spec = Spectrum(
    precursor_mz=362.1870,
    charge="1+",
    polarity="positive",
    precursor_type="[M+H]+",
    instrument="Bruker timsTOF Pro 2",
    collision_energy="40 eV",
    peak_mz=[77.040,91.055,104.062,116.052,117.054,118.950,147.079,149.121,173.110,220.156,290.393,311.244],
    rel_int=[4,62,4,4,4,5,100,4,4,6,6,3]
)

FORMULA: C22H23N3O2
SMILES: C=CCN(Cc1cccc(C#N)c1)C(=O)NC1CC(C)Oc2ccccc21
